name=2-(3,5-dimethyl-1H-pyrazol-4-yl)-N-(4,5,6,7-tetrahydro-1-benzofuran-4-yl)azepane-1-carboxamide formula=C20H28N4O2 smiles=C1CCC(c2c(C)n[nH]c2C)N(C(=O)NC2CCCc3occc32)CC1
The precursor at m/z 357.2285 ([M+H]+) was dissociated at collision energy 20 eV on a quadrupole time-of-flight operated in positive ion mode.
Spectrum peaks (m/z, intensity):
98.097:100 121.065:11 143.119:15 194.166:2 220.145:4 237.171:4 261.161:18 357.229:94
